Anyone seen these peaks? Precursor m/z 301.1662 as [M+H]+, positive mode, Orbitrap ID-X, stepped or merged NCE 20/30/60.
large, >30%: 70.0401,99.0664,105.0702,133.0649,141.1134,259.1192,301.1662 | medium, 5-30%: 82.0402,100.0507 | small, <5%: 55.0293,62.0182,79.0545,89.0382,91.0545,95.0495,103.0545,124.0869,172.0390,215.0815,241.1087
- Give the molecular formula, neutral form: C16H20N4O2
- Parent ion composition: C16H21N4O2+
- Major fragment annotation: 141.1134 C6H13N4+, 105.0702 C8H9+, 99.0664 C3H7N4+
- Rings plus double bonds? 9
- Which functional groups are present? amide; benzene ring
- Molecule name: N-{[4-(propan-2-yl)-4H-1,2,4-triazol-3-yl]methyl}-3,4-dihydro-2H-1-benzopyran-4-carboxamide
- Please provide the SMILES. CC(C)n1cnnc1CNC(=O)C1CCOc2ccccc21
